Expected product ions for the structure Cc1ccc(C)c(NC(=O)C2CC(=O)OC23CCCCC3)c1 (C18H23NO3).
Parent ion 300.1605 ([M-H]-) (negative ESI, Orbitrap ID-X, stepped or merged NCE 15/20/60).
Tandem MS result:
120.0812	0.151
156.0810	0.129
174.0915	0.258
202.0869	1.000
256.1701	0.028
300.1605	0.063
